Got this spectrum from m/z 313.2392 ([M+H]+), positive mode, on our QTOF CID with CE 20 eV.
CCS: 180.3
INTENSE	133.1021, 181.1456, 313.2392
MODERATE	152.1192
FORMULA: C19H28N4
SMILES: c1c(C)cc(C)c(CNCCc2nnc3n2CCCCC3)c1C
